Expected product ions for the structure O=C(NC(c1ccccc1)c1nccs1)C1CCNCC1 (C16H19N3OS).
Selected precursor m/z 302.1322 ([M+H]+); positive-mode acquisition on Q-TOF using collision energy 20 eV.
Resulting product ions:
m/z 174.0377 (1.00)(C10H8NS+)  302.1324 (0.54)(C16H20N3OS+)  112.0764 (0.31)(C6H10NO+)  191.0644 (0.14)(C10H11N2S+)  217.1342 (0.03)(C13H17N2O+)  84.0819 (0.02)(C5H10N+).
